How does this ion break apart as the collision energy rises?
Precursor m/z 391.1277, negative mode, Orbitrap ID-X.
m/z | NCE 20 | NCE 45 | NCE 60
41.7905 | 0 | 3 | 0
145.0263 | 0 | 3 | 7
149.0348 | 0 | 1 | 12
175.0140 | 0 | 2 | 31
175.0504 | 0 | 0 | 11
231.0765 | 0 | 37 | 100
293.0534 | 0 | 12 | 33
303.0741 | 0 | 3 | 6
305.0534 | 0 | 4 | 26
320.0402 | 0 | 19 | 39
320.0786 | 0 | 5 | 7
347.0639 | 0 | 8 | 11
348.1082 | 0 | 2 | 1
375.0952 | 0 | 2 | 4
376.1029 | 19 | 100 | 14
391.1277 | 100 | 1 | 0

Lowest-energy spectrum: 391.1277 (C20H18F3N2O3-) on top. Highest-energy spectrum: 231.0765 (C12H11N2O3-) on top.
{"adduct": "[M-H]-", "fragments": "376.1029 C19H15F3N2O3-, 231.0765 C12H11N2O3-, 175.0504 C9H7N2O2-", "formula": "C20H19F3N2O3", "smiles": "COc1ccc(NC(=O)c2cccc(C(F)(F)F)c2)cc1N1CCCCC1=O"}
